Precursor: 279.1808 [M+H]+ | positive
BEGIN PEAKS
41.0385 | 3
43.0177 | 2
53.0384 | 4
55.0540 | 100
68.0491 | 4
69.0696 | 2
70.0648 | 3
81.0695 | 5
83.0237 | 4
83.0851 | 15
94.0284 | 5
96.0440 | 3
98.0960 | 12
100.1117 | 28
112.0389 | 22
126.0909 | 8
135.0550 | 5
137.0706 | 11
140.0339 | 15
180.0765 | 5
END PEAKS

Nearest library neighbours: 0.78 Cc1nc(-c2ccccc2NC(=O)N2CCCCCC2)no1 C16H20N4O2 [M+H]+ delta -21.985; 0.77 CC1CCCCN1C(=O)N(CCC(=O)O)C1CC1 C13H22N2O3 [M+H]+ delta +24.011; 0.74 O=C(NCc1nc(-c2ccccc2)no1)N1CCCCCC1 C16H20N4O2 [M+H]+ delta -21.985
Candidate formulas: C14H30OS2 (-1.0 ppm), C13H26O6 (+2.1 ppm), C14H22N4O2 (-2.7 ppm); 4 CHNOPSFCl formulas within 5 ppm
Molecular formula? C14H22N4O2
Rings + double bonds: 6
Detected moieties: urea
Translate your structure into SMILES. Cc1nnc(C2CC(NC(=O)N3CCCCCC3)C2)o1
Instrument: Orbitrap ID-X
Collision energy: 60% (normalized)
